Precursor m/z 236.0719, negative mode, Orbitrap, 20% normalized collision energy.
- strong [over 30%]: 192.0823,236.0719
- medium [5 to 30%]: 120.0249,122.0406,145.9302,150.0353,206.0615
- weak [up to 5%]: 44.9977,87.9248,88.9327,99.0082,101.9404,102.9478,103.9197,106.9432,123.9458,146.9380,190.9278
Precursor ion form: [M-H]-
What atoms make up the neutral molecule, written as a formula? C12H12FNO3
SMILES: O=C(O)C1CC(=O)N(Cc2cccc(F)c2)C1
